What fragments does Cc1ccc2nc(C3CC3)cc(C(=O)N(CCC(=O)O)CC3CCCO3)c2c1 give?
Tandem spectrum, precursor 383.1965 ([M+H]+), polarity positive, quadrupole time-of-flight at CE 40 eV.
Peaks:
     Mass         I       Ion
-----------------------------
  112.076         6  C6H10NO+
  167.074         7   C12H9N+
  182.097        42  C13H12N+
  183.105        26  C13H13N+
  184.113        64  C13H14N+
  210.092        38 C14H12NO+
  212.108         2 C14H14NO+
  228.103         5
  239.119         4 C15H15N2O+
  256.170         7
  296.189         2
  299.141         7 C17H19N2O3+
  311.177        19 C19H23N2O2+
  383.198       100 C22H27N2O4+
